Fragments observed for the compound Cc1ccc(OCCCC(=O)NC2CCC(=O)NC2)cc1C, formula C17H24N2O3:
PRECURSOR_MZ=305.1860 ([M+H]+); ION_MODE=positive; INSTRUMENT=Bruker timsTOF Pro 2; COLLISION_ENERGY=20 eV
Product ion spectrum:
86.060 = 60
98.061 = 80
115.087 = 144
173.097 = 50
183.114 = 999
191.107 = 150
288.159 = 28
305.186 = 187
